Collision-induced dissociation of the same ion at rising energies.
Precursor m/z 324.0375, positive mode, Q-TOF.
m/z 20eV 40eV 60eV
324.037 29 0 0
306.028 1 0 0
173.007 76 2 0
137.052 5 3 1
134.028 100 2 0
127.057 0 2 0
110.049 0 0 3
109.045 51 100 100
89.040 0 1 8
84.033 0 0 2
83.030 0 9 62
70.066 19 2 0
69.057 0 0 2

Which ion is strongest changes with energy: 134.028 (C4H8NO2S+) at the low end, 109.045 (C7H6F+) at the high end.
{"adduct": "[M+H]+", "formula": "C11H14FNO5S2", "name": "rac-3-fluoro-N-[(3R,4R)-4-hydroxy-1,1-dioxo-1lambda6-thiolan-3-yl]-5-methylbenzene-1-sulfonamide", "smiles": "Cc1cc(F)cc(S(=O)(=O)NC2CS(=O)(=O)CC2O)c1"}
